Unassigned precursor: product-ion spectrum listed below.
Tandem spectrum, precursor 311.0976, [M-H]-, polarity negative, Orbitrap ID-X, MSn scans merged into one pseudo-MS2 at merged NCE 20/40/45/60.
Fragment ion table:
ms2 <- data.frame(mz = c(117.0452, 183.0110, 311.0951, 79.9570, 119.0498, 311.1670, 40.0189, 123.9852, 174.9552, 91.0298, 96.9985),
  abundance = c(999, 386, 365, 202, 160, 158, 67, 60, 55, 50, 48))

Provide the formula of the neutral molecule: C16H16N4OS. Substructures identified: urea, pyridine, thiophene, imidazole. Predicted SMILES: c1(CN(C(=O)Nc2cccs2)C2CC2)cnc2ccccn12.
